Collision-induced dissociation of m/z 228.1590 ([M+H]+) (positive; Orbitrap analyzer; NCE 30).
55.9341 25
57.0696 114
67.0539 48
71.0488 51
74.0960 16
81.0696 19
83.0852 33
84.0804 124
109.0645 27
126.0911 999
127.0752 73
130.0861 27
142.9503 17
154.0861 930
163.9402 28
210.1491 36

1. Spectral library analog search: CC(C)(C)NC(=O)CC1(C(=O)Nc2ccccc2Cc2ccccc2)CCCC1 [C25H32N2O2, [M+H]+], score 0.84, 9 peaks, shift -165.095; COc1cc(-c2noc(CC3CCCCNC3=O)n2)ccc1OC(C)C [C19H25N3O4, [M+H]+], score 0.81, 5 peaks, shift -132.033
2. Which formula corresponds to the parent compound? C12H21NO3
3. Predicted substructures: carboxylic acid; amide
4. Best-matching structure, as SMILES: CC(C)(C)NC(=O)CC1(C(=O)O)CCCC1
